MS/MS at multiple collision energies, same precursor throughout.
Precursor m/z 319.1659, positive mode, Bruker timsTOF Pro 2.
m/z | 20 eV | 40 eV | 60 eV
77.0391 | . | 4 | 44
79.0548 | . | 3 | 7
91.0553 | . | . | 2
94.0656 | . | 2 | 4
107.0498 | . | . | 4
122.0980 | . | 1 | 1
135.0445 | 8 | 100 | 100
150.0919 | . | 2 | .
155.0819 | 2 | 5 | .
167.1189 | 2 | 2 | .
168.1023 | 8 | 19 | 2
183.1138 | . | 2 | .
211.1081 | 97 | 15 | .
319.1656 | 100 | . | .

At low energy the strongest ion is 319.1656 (C17H23N2O4+), but at high energy 135.0445 (C8H7O2+) outgrows it.
Adduct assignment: [M+H]+
Annotated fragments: 211.1081 C10H15N2O3+, 168.1023 C9H14NO2+, 135.0445 C8H7O2+, 77.0391 C6H5+
Which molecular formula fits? C17H22N2O4
Q: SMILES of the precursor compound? C12(CCN(C(=O)c3occ4c3CCC4)CC1)CC(O)CNC2=O
